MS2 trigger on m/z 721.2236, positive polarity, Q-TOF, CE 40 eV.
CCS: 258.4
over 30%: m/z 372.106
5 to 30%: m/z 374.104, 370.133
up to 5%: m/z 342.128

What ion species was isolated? [2M+Na]+
Formula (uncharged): C15H19ClF3N3O
Write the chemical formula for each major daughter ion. 372.106 C15H19ClF3N3NaO+
How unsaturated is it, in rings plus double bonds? 6
